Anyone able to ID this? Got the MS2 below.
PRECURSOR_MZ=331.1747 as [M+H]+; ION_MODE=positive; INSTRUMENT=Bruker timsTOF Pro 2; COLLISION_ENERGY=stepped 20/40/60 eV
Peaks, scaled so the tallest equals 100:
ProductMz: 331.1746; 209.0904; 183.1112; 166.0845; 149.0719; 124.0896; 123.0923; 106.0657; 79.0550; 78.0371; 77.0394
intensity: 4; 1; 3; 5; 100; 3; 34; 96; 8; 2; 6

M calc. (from [M+H]+): 331.1747 - 1.0073 = 330.1674 Da
Elemental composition C15H21F3N4O (+2.1 ppm, RDBE 6), picked from 40 formulas within 10 ppm.
Interpreting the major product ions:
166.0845 C7H11F3N+, loss of C8H11N3O
149.0719 C8H9N2O+, loss of C7H13F3N2
Cleaved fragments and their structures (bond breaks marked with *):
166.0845 *C1CCN(CC(F)(F)F)CC1
149.0719 *C(=O)NCc1ncccc1C
Our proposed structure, Cc1cccnc1CNC(=O)NC1CCN(CC(F)(F)F)CC1, matches the formula C15H21F3N4O.
